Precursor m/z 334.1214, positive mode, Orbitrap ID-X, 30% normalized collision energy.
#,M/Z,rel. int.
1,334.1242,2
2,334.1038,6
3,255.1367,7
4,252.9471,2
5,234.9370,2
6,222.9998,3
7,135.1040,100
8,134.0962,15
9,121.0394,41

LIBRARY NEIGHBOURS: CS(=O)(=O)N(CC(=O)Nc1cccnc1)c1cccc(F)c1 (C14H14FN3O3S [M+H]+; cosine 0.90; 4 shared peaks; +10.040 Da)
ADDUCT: [M+H]+
FORMULA: C16H19N3O3S
FRAGMENTS: 255.1367 C15H17N3O+, 135.1040 C9H13N+, 134.0962 C9H12N+, 121.0394 C6H5N2O+
SMILES: Cc1ccc(C)c(N(CC(=O)Nc2cccnc2)S(C)(=O)=O)c1
